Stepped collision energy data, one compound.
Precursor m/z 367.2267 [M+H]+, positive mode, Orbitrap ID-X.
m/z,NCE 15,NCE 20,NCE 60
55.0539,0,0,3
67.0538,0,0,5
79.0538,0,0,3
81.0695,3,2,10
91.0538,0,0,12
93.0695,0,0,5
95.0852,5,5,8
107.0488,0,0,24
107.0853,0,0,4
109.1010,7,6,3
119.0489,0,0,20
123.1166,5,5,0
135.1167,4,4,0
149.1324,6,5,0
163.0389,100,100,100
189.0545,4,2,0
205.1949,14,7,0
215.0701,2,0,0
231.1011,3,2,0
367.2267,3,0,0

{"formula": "C24H30O3", "class": "Prenol lipids", "smiles": "CC(C)=CCCC(C)=CCCC(C)=CCOc1ccc2ccc(=O)oc2c1", "name": "Umbelliprenin"}
